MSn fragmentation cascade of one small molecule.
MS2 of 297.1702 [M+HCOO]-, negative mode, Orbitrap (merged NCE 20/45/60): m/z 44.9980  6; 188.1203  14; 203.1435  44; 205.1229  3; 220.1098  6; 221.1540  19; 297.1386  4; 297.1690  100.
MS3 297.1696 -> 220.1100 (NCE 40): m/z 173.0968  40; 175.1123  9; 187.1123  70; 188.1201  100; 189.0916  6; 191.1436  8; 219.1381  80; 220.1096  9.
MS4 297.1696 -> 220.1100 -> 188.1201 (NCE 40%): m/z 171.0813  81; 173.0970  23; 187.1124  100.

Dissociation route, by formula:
C16H25O5- -(C3H9O2)-> C13H16O3- -(O2)-> C13H16O-
Formula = C15H24O3
Np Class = Terpenoids; Sesquiterpenoids; Drimane sesquiterpenoids
Name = 2alpha,11-dihydroxy-6-oxodrim-7-ene
Smiles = CC1=CC(=O)C2C(C)(C)CC(O)CC2(C)C1CO
Main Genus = Aspergillus
